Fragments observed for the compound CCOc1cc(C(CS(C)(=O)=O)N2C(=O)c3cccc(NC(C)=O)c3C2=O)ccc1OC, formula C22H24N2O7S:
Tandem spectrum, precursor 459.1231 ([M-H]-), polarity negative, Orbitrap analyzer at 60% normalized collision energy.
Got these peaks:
(41.998,29); (63.962,848); (78.986,862); (93.001,148); (147.045,27); (159.056,55); (160.027,31); (160.040,166); (161.035,1000); (183.056,25); (187.014,312); (203.046,285); (291.077,57); (307.072,32).
